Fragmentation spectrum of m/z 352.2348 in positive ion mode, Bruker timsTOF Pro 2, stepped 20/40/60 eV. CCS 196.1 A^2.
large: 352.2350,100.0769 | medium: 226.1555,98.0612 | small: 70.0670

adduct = [M+H]+
formula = C17H29N5O3
fragments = 226.1555 C11H20N3O2+; 100.0769 C5H10NO+; 98.0612 C5H8NO+
diagnostic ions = 100.0769 = methylene-morpholinium
smiles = CC(C)(C)c1nc(CN2CCN(C(=O)CN3CCOCC3)CC2)no1
